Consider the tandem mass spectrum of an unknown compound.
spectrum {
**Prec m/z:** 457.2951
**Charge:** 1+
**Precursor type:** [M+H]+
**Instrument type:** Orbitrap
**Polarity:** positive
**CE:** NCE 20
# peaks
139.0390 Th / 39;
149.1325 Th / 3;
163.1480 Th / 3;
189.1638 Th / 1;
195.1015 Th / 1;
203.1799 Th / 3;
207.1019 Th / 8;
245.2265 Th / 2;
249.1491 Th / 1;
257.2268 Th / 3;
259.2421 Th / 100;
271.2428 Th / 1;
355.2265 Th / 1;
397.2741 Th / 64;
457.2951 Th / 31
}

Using [M+H]+, the arithmetic 457.2951 - 1.0073 gives 456.2878 Da for M.
Within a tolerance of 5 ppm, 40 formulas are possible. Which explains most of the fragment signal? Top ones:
C28H40O5 +0.5 ppm, 100%
C21H40N6O3S -1.0 ppm, 100%
C26H42F2O2S +1.0 ppm, 100%
Tied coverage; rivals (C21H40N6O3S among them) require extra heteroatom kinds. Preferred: C28H40O5, +0.5 ppm, RDBE 9.
With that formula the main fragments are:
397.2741 C26H37O3+, loss of acetic acid (C2H4O2)
259.2421 C19H31+, loss of C9H10O5
207.1019 C12H15O3+, loss of C16H26O2
139.0390 C7H7O3+, loss of C21H34O2
Interpreted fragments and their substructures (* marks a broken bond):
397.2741 *C1CCC2(C)C(CCC3(C)C4Cc5c(oc(C)cc5=O)OC4(C)CCC32)C1(C)C
207.1019 *CCC1(C)Oc2oc(C)cc(=O)c2CC1*
139.0390 *Cc1c(O*)oc(C)cc1=O
Into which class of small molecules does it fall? Organoheterocyclic compounds > Naphthopyrans
In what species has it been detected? Aspergillus chevalieri
The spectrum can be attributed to Chevalone C, C28H40O5, CC(=O)OC1CCC2(C)C(CCC3(C)C4Cc5c(oc(C)cc5=O)OC4(C)CCC32)C1(C)C.
Mirror-image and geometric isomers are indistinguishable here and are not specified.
